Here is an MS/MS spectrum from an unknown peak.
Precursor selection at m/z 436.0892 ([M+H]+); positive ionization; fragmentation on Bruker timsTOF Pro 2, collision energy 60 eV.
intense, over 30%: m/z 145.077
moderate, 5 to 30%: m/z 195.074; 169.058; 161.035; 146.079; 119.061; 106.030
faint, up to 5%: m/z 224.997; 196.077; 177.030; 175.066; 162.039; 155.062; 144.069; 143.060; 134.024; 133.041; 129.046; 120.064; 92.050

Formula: C18H15F2N5O4S
Groups: sulfonamide; benzene ring; imidazole; pyrimidine
Smiles: CC(NS(=O)(=O)c1ccc2[nH]c(=O)[nH]c(=O)c2c1)c1nc2ccccc2n1C(F)F
